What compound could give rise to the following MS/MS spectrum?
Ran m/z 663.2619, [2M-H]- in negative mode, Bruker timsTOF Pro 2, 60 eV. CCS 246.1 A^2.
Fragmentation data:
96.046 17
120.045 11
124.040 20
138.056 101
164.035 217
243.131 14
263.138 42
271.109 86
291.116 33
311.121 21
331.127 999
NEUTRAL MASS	332.1348
PRECURSOR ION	C30H37F6N4O6-
FRAGMENTS	331.127 C15H18F3N2O3-; 271.109 C15H15N2O3-; 263.138 C12H18F3N2O-; 164.035 C8H6NO3-; 138.056 C7H8NO2-
FORMULA	C15H19F3N2O3
SMILES	Cc1cc(O)cc(=O)n1CC(=O)NC(C1CCCC1)C(F)(F)F
